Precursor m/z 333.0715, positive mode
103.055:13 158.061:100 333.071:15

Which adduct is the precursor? [M+H]+. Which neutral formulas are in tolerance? C16H13FN2O3S (+3.4 ppm), C8H9F5N6O3 (-4.2 ppm), C11H22ClO5PS (+8.5 ppm), C21H13FOS (-8.7 ppm); 99 CHNOPSFCl formulas within 10 ppm. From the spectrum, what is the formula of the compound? C16H13FN2O3S. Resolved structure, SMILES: O=S(=O)(NCc1ncc(-c2ccccc2)o1)c1ccccc1F. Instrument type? Bruker timsTOF Pro 2. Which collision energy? 20 eV.
